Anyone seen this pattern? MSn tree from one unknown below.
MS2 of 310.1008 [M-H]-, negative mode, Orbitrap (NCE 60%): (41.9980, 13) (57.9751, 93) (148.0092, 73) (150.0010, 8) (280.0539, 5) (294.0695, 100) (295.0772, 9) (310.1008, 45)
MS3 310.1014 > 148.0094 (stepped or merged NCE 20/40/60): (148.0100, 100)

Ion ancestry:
C17H16N3OS- -(C10H12NO)-> C7H4N2S-
{"formula": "C17H17N3OS", "smiles": "c1cccc2sc(NC(=O)c3ccnc(C(C)(C)C)c3)nc12"}
